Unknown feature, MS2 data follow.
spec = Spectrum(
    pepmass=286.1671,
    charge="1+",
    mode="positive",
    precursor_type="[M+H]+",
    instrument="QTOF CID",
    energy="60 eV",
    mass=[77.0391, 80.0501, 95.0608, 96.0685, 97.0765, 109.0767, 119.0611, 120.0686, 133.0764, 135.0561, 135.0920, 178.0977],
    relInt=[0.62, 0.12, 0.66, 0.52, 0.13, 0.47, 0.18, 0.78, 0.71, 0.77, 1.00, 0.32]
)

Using [M+H]+, the arithmetic 286.1671 - 1.0073 gives 285.1598 Da for M.
Candidates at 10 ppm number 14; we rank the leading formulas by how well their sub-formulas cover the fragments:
C12H20FN5O2 -1.0 ppm, 100%
C13H24N3O2P -2.8 ppm, 100%
C15H19N5O +3.0 ppm, 100%
C12H23N5OS -8.8 ppm, 100%
Parsimony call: C15H19N5O (+3.0 ppm, RDBE 9) beats C12H20FN5O2, which covers the fragments equally but needs more heteroatom kinds.
Product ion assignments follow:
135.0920 C8H11N2+, loss of C7H9N3O
135.0561 C7H7N2O+, loss of C8H13N3
133.0764 C8H9N2+, loss of C7H11N3O
120.0686 C7H8N2+, loss of C8H12N3O
109.0767 C6H9N2+, loss of C9H11N3O
96.0685 C5H8N2+, loss of C10H12N3O
95.0608 C5H7N2+, loss of C10H13N3O
Fragment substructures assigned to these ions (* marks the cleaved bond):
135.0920 *C1CCc2nc(C)cn2C1
135.0561 *C(=O)c1cc(C2CC2)[nH]n1
133.0764 *C1CCc2nc(C)cn2C1
120.0686 *c1cn2c(n1)CCC(*)C2
Spectrum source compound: Cc1cn2c(n1)CCC(NC(=O)c1cc(C3CC3)[nH]n1)C2, C15H19N5O.
